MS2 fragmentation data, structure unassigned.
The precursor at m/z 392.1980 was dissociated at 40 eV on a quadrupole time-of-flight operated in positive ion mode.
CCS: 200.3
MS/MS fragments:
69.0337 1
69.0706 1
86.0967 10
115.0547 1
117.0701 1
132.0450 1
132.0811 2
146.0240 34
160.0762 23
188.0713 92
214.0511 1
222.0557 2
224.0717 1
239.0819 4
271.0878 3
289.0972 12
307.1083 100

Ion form [M+H]+; neutral M computed as 392.1980 - 1.0073 = 391.1907.
Candidate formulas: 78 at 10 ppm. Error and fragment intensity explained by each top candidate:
C20H26FN3O4 0.0 ppm, 57%
C21H30NO4P -1.3 ppm, 57%
C22H30ClNO3 -1.8 ppm, 57%
C23H25N3O3 +2.9 ppm, 95%
C19H29F3NO2P +4.9 ppm, 54%
Given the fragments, C23H25N3O3 is the most plausible formula (+2.9 ppm; RDBE 13).
Which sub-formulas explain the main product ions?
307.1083 C18H15N2O3+, loss of C5H11N
289.0972 C18H13N2O2+, loss of C5H13NO
239.0819 C14H11N2O2+, loss of C9H15NO
188.0713 C11H10NO2+, loss of C12H16N2O
160.0762 C10H10NO+, loss of C13H16N2O2
146.0240 C8H4NO2+, loss of C15H22N2O
86.0967 C5H12N+, loss of C18H14N2O3
Pieces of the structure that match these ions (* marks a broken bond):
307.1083 *C(=O)c1ccccc1NC(=O)c1cccc(N2CCCC2=O)c1
239.0819 *NC(=O)c1ccccc1NC(=O)c1cccc(*)c1
188.0713 *C(=O)c1cccc(N2CCCC2=O)c1
160.0762 *c1cccc(N2CCCC2=O)c1
The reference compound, O=C(Nc1ccccc1C(=O)NC1CCCC1)c1cccc(N2CCCC2=O)c1, has the formula C23H25N3O3.
